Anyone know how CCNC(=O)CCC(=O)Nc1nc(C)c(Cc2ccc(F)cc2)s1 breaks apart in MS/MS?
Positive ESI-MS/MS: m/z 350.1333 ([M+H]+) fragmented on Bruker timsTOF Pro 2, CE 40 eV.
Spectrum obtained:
(72.0448 : 4)
(100.0402 : 11)
(100.0765 : 10)
(109.0454 : 12)
(128.0716 : 36)
(223.0706 : 100)
(225.0674 : 7)
(235.0702 : 9)
(249.0496 : 5)
(259.0699 : 6)
(277.0809 : 15)
(305.0761 : 14)
